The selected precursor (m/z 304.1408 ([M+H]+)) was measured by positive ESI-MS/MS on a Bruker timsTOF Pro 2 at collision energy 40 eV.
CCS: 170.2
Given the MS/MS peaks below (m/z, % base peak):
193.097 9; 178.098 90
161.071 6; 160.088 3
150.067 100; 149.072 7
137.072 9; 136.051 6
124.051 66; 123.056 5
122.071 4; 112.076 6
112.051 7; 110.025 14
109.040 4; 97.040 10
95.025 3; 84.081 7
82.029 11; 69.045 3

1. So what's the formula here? C14H17N5O3
2. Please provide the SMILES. [nH]1ccnc(N2CCCC(NC(=O)c3cc(C)no3)C2)c1=O
